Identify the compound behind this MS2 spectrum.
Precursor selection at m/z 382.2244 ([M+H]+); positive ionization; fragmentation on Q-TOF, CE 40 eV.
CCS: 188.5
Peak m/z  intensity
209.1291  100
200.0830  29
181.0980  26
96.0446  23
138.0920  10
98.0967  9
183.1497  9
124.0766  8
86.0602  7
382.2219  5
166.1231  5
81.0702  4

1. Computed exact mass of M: 381.2165
2. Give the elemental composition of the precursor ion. C21H28N5O2+
3. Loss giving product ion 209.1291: C10H11N3
4. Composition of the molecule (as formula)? C21H27N5O2
5. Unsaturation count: 11
6. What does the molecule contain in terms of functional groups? lactam; urea; benzene ring; imidazole
7. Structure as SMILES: O=C(NCc1cccc(-n2ccnc2)c1)N1CCCC(N2CCCC2=O)CC1
